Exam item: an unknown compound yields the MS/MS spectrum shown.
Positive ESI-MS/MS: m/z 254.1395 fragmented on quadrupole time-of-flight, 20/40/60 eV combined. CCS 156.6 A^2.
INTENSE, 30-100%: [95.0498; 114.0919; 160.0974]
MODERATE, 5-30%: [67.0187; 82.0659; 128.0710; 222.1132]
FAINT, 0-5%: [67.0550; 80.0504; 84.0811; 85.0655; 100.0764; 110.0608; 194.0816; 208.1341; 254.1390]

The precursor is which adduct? [M+H]+
Which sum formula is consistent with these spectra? C13H19NO4
SMILES: COCC1(C(=O)O)CCCN1C(=O)C=C1CCC1
Library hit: 1-(2-cyclobutylideneacetyl)-2-(methoxymethyl)pyrrolidine-2-carboxylic acid
